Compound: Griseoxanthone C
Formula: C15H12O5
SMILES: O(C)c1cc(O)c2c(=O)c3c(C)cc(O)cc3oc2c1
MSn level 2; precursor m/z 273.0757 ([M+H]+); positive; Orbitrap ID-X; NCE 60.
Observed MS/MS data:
230.0579	100
212.0472	44
229.0501	22
273.0763	12
258.0526	11
201.0549	10
202.0627	10
213.0551	10
